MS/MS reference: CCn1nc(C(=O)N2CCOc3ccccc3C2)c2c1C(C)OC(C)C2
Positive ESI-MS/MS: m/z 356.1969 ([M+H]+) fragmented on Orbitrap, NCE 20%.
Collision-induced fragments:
```text
(205.097, 5)
(207.113, 22)
(225.124, 56)
(250.121, 5)
(250.155, 100)
(356.197, 24)
```
